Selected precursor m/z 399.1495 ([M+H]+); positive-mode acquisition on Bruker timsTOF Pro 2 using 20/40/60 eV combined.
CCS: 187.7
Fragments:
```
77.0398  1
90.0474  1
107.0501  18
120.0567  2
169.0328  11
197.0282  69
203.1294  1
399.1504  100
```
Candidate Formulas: C15H25F2N2O6P (+1.0 ppm), C14H27ClF4N2O2S (+1.1 ppm), C20H22N4O3S (+2.4 ppm), C19H26O7S (+5.8 ppm); 145 CHNOPSFCl formulas within 10 ppm
Formula: C20H22N4O3S
Fragments: 197.0282 C9H9O3S+; 169.0328 C8H9O2S+
Smiles: Cc1ccc(S(C)(=O)=O)cc1C(=O)N1CCC(c2nnc3ccccn23)CC1
Name: 1-(5-methanesulfonyl-2-methylbenzoyl)-4-{[1,2,4]triazolo[4,3-a]pyridin-3-yl}piperidine
